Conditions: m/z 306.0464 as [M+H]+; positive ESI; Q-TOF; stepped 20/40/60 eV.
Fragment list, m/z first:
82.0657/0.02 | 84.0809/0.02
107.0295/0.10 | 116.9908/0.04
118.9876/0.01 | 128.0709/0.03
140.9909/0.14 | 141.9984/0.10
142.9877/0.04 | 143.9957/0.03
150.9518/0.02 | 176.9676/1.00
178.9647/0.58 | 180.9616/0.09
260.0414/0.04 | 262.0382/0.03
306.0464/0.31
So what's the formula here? C13H14Cl2FNO2
Structural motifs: carboxylic acid; tertiary amine; benzene ring; piperidine; aryl fluoride; aryl chloride
Proposed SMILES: O=C(O)C1CCCCN1Cc1ccc(F)c(Cl)c1Cl
